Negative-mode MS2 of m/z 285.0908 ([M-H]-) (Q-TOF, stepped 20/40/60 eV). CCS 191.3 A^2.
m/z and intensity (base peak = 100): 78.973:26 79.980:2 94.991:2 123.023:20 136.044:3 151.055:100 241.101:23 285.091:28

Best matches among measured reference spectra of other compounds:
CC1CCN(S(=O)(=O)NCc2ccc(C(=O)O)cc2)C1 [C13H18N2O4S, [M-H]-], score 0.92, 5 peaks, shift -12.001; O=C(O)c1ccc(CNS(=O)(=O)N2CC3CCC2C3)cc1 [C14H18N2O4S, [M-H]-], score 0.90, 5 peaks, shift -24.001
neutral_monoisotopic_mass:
286.0987
Formula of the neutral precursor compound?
C12H18N2O4S
Identify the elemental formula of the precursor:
C12H17N2O4S-
SMILES:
N(Cc1ccc(C(=O)O)cc1)S(=O)(=O)N(CC)CC
